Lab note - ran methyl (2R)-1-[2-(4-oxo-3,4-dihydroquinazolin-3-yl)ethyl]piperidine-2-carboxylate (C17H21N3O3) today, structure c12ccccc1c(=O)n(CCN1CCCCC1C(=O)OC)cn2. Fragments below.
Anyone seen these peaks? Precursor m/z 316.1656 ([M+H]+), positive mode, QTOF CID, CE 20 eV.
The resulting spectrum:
#mass I(rel)
170.118 143
173.072 999
256.145 73
316.166 438
